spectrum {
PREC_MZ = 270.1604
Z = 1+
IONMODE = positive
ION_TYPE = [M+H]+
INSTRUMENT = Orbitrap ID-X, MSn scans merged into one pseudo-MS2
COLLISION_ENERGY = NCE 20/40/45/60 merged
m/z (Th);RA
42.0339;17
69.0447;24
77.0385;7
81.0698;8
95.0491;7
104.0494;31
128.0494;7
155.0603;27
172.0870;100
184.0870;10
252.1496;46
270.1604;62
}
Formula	C16H19N3O
Smiles	OC1CCCCC1Nc1ccnc(-c2ccccc2)n1
